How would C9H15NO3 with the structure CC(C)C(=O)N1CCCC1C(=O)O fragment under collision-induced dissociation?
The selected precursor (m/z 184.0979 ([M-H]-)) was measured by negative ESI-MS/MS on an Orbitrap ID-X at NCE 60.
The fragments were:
strong (>30%): 114.0554 [C5H8NO2-]
medium (5-30%): 40.0188 [C2H2N-] 71.0497 [C4H7O-]
